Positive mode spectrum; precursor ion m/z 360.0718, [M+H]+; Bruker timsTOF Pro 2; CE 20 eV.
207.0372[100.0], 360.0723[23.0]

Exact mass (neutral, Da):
359.0637
What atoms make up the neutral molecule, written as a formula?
C18H12ClF2N3O
Tentative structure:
O=C(c1ccn(-c2c(F)cccc2F)n1)N1CCc2c(Cl)cccc21
